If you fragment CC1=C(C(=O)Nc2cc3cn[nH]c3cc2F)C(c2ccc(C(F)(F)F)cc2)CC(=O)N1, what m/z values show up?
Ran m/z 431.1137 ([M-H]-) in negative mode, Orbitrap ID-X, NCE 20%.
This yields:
<peaks>
<peak MZ="431.1121" RelativeIntensity="379"/>
<peak MZ="411.1056" RelativeIntensity="1000"/>
<peak MZ="368.0999" RelativeIntensity="36"/>
<peak MZ="265.0718" RelativeIntensity="198"/>
<peak MZ="264.0630" RelativeIntensity="47"/>
<peak MZ="254.0790" RelativeIntensity="34"/>
<peak MZ="176.0248" RelativeIntensity="29"/>
</peaks>
